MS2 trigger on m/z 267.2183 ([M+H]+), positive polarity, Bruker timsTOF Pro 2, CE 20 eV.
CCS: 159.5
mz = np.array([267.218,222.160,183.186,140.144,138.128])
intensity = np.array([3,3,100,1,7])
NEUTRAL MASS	266.2107
CANDIDATE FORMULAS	C14H26N4O (+1.4 ppm), C11H27FN4O2 (-2.9 ppm), C7H23FN10 (+7.2 ppm)
FORMULA	C14H26N4O
RDBE	4
GROUPS	tertiary amine, piperidine
SMILES	Cc1nnc(C(C)N2CCC(CCN(C)C)CC2)o1
